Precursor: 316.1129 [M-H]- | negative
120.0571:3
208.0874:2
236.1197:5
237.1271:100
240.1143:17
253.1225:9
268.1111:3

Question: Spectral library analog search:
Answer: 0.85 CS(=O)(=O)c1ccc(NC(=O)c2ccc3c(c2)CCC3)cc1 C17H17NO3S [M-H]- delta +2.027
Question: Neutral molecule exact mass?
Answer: 317.1198
Question: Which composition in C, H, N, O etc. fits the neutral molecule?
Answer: C16H19N3O2S
Question: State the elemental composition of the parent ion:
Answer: C16H18N3O2S-
Question: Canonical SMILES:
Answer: CCc1cc(Nc2ccc(S(C)(=O)=O)cc2)nc(C2CC2)n1
Question: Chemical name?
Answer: 2-cyclopropyl-6-ethyl-N-(4-methanesulfonylphenyl)pyrimidin-4-amine
Question: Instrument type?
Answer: Orbitrap ID-X
Question: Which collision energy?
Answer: NCE 60
